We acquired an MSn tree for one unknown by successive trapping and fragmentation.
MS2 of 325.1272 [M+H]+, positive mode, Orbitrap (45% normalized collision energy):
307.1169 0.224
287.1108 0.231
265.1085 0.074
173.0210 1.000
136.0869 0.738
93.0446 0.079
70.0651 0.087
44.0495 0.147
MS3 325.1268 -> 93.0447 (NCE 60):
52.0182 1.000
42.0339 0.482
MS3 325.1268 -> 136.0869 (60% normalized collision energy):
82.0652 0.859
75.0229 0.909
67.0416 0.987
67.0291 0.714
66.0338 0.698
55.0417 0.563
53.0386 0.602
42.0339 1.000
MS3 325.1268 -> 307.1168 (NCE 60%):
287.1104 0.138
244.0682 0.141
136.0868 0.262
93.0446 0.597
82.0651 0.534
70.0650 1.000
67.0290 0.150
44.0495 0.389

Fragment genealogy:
C15H16F3N4O+ -(C10H11F3N2O)-> C5H5N2+
C15H16F3N4O+ -(C8H6F3NO)-> C7H10N3+
C15H16F3N4O+ -(H2O)-> C15H14F3N4+
- Assigned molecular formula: C15H15F3N4O
- Compound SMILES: CN(C)c1ccnc(CNC(=O)c2ccccc2C(F)(F)F)n1
